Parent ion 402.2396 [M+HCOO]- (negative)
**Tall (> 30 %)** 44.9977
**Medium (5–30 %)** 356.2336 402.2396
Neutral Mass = 357.2416
Formula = C21H31N3O2
Fragments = 356.2336 C21H30N3O2-
Neutral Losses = CH2O2 (formic acid from the adduct) to 356.2336
Smiles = O=C(CC1CCCCC1)NC1CCC(C(=O)NCc2ccccn2)CC1
Instrument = Orbitrap ID-X
Collision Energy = NCE 15
